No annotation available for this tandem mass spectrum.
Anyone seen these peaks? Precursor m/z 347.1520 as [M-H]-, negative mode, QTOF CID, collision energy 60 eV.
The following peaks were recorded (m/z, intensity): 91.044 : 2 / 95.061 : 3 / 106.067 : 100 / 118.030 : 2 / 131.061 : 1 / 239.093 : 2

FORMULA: C20H20N4O2
SMILES: Cc1cccc(NC(=O)c2ccccc2NC(=O)c2cc(C)nn2C)c1
